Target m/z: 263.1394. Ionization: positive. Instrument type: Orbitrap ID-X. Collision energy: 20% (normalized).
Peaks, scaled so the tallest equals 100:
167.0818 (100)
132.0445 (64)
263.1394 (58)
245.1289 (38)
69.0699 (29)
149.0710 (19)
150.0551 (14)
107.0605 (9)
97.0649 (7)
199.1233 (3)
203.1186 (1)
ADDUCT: [M+H]+
NEUTRAL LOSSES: H2O (water) to 245.1289
FORMULA: C14H18N2O3
SMILES: O=C(O)CC(NC(=O)C1CCCC1)c1ccccn1
